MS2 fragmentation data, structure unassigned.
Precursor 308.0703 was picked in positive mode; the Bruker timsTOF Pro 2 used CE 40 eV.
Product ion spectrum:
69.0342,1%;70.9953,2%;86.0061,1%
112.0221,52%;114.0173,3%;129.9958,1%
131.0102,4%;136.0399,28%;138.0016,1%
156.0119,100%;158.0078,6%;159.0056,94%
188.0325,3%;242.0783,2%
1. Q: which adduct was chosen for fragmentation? [M+H]+
2. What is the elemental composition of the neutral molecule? C13H13N3O4S
3. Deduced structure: O=C(O)c1cnc(C(C)NC(=O)c2cc(C3CC3)on2)s1
